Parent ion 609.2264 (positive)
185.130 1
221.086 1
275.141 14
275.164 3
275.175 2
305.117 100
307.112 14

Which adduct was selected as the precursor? [2M+H]+. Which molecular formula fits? C15H17ClN4O. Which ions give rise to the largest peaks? 305.117 C15H18ClN4O+. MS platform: Bruker timsTOF Pro 2. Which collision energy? 20 eV. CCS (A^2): 232.7.
